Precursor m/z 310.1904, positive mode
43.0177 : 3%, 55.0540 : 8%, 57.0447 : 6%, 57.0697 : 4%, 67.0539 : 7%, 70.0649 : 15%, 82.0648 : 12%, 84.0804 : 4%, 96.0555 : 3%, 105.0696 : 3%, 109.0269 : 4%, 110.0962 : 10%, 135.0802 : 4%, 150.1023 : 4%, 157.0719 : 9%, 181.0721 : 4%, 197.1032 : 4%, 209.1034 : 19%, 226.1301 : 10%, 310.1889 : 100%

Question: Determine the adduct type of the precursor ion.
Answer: [M+H]+
Question: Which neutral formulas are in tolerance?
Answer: C14H23F4N3 (+1.0 ppm), C11H27N5O3S (-1.1 ppm), C12H20FN9 (+1.8 ppm), C19H23N3O (-3.2 ppm), C12H28N3O4P (+4.5 ppm); 8 CHNOPSFCl formulas within 5 ppm
Question: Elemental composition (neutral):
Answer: C19H23N3O
Question: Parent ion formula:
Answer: C19H24N3O+
Question: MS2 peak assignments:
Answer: 150.1023 C8H12N3+, 109.0269 C4H3N3O+, 84.0804 C5H10N+, 82.0648 C5H8N+, 70.0649 C4H8N+, 67.0539 C5H7+, 57.0697 C4H9+, 55.0540 C4H7+
Question: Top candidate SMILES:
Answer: O=c1c(N2CCC(Cc3ccccc3)CC2)nccn1C1CC1
Question: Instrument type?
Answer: Orbitrap ID-X, MSn scans merged into one pseudo-MS2
Question: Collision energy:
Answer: NCE 20/40/45/60 merged
